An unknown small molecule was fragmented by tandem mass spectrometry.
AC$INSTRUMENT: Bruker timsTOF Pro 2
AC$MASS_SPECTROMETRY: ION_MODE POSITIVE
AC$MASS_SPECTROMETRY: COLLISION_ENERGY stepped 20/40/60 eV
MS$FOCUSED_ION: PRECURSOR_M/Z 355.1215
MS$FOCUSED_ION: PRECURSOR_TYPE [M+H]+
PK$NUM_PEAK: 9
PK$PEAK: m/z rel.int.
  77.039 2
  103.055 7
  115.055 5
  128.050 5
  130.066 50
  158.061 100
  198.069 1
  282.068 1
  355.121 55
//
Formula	C20H19ClN2O2
Smiles	C1C(c2ccccc2Cl)OCCN1Cc1cc2ccccc2[nH]c1=O
Name	3-{[2-(2-chlorophenyl)morpholin-4-yl]methyl}-1,2-dihydroquinolin-2-one
